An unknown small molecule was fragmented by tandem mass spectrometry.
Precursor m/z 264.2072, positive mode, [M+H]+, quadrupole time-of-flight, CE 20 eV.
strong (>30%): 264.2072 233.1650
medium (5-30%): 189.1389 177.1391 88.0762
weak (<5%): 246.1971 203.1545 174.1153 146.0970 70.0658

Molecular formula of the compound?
C15H25N3O
Translate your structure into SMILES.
CNCC(O)CN1CCN(c2cccc(C)c2)CC1
Exam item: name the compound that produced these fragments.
1-(methylamino)-3-[4-(3-methylphenyl)piperazin-1-yl]propan-2-ol
